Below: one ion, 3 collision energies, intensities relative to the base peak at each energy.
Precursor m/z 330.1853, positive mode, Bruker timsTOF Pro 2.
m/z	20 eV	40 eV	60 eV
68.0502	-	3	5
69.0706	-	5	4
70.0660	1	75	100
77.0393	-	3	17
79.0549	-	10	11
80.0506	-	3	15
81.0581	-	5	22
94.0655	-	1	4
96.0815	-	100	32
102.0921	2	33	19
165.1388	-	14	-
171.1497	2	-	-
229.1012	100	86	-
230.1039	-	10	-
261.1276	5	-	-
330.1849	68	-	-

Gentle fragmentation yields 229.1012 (C10H17N2O2S+) as the main ion, while stronger fragmentation makes 70.0660 (C4H8N+) the main ion.
By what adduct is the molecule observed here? [M+H]+. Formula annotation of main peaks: 229.1012 C10H17N2O2S+; 102.0921 C5H12NO+; 96.0815 C6H10N+; 81.0581 C5H7N+; 80.0506 C5H6N+; 79.0549 C6H7+; 77.0393 C6H5+; 70.0660 C4H8N+. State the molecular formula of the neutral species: C15H27N3O3S. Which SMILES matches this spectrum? CCN(CC)C(=O)C1CCCN1S(=O)(=O)CC(C)(C)CC#N. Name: 1-(3-cyano-2,2-dimethylpropanesulfonyl)-N,N-diethylpyrrolidine-2-carboxamide.
